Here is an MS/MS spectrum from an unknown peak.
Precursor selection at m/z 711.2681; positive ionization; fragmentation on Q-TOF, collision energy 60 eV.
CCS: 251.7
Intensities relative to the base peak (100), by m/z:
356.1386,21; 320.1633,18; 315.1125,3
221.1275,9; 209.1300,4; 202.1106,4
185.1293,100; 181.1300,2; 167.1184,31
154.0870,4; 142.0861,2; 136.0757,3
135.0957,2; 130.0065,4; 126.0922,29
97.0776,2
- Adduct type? [2M+H]+
- Formula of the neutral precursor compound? C16H22ClN3O4
- Elucidated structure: CNC(=O)C12CCOCC1CN(C(=O)CCc1c(C)noc1Cl)C2
